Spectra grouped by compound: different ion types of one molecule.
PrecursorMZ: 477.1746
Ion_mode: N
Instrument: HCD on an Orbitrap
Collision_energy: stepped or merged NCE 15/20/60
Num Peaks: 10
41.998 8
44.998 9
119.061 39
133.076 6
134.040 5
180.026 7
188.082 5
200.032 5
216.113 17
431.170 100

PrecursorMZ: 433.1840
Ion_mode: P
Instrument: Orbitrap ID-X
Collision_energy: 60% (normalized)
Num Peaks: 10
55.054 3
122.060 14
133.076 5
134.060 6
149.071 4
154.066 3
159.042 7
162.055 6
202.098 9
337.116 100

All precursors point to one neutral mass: 432.1764 from 477.1746 as [M+HCOO]-, 432.1767 from 433.1840 as [M+H]+.
FORMULA	C22H23F3N4O2
FRAGMENTS	from the [M+HCOO]- precursor, 216.113 C12H14N3O-; 188.082 C10H10N3O-; 133.076 C8H9N2-; 119.061 C7H7N2-; 41.998 CNO-
SMILES	Cc1cc(-c2nnc(C3CCC3)o2)c(C)n1CC(=O)NCc1ccccc1C(F)(F)F
